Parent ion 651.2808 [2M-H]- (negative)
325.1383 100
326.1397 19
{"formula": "C16H20F2N2O3", "precursor_ion": "C32H39F4N4O6-", "instrument": "Bruker timsTOF Pro 2", "collision_energy": "20 eV", "ccs": "242.6"}
